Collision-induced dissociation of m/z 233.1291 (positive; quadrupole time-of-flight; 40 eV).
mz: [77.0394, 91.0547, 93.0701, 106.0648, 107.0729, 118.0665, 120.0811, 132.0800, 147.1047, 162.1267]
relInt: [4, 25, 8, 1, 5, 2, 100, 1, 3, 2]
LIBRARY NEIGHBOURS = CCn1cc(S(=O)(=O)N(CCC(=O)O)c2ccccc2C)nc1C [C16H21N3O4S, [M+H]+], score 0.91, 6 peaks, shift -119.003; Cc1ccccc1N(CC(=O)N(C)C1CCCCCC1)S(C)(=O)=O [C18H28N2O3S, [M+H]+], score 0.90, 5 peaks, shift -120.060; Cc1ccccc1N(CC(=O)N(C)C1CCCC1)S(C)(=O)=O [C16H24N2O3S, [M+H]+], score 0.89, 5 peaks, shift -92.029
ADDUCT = [M+H-NH3]+
FORMULA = C13H19N3O2
FRAGMENTS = 120.0811 C8H10N+; 107.0729 C7H9N+; 93.0701 C7H9+; 91.0547 C7H7+; 77.0394 C6H5+
SMILES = N(C(N)=O)C(=O)CN(c1ccccc1C)C(C)C
